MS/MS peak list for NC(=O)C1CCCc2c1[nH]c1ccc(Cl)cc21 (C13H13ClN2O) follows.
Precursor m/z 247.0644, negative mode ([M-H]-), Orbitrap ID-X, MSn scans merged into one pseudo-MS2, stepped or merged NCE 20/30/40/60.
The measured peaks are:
# >30%
41.9981 [CNO-] / 204.0580 [C12H11ClN-] / 247.0635 [C13H12ClN2O-]
# 5-30%
176.0270 [C10H7ClN-] / 218.0372 [C12H9ClNO-]
# <5%
200.0268 [C12H7ClN-]
